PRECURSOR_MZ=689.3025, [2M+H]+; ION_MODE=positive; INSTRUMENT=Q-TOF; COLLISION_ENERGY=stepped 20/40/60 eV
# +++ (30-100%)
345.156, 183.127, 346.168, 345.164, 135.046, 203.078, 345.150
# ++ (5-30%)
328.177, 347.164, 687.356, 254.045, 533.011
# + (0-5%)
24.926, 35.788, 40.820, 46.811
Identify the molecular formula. C17H20N4O4
What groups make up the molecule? lactam; piperazine; furan
Annotated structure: n1c(CCN2CCN(CC)C(=O)C2=O)noc1C1CC1c1ccco1
What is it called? 1-ethyl-4-(2-{5-[2-(furan-2-yl)cyclopropyl]-1,2,4-oxadiazol-3-yl}ethyl)piperazine-2,3-dione
